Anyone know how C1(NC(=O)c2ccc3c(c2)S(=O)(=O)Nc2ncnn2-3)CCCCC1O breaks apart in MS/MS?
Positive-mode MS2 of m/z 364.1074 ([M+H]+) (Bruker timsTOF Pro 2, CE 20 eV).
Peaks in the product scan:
364.1077: 29 = C15H18N5O4S+
346.0973: 29 = C15H16N5O3S+
286.1061: 10
266.0347: 9 = C9H8N5O3S+
249.0084: 100 = C9H5N4O3S+
98.0968: 18 = C6H12N+
Collision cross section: 188.3
